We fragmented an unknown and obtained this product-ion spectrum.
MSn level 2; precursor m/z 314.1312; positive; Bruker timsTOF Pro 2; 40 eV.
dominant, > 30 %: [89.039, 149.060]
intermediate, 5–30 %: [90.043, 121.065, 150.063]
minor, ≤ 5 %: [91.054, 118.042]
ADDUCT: [M+H]+
FORMULA: C17H16FN3O2
SMILES: COCc1ccc(C(=O)NCc2nc3cc(F)ccc3[nH]2)cc1
